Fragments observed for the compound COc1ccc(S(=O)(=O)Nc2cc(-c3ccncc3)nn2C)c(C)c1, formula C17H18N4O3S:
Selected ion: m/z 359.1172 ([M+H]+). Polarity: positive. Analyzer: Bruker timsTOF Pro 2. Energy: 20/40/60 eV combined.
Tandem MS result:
173.0830 (1.000) [C9H9N4+], 174.0900 (0.611), 359.1181 (0.549) [C17H19N4O3S+], 146.0720 (0.116) [C8H8N3+], 79.0417 (0.064) [C5H5N+], 133.0640 (0.033), 131.0610 (0.023)
CCS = 189.2
